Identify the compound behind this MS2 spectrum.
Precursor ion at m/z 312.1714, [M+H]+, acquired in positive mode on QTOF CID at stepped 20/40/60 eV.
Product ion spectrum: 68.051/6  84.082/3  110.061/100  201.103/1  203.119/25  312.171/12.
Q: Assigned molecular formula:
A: C18H21N3O2
Q: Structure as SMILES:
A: c1cc(OC2CCN(Cc3c(C)noc3C)CC2)ccc1C#N
